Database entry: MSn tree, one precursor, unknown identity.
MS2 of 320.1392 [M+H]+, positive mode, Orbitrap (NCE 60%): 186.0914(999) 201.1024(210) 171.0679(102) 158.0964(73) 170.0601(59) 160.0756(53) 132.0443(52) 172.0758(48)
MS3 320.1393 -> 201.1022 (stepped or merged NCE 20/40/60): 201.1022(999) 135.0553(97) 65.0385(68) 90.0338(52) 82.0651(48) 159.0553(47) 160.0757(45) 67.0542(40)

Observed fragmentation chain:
C19H18N3O2+ -(C7H5NO)-> C12H13N2O+
Determine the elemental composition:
C19H17N3O2
Annotation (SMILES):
c1ccc2oc(C3CCCN(c4nc5ccccc5o4)C3)nc2c1
Library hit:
2-[1-(1,3-Benzoxazol-2-yl)piperidin-3-yl]-1,3-benzoxazole
